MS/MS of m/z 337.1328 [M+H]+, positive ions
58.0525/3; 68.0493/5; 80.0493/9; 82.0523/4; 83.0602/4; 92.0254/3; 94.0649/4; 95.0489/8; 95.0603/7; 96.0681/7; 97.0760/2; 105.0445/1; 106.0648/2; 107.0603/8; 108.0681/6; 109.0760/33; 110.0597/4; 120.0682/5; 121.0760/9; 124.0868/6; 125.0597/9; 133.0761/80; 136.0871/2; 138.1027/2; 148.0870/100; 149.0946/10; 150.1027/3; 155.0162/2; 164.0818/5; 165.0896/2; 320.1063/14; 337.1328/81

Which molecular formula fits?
C15H20N4O3S
Elemental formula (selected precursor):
C15H21N4O3S+
Double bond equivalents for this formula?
8
Tentative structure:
COc1cccc(S(=O)(=O)N2CC(N)C(c3cn(C)cn3)C2)c1
Instrument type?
Orbitrap ID-X
CE:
stepped or merged NCE 20/30/45/60
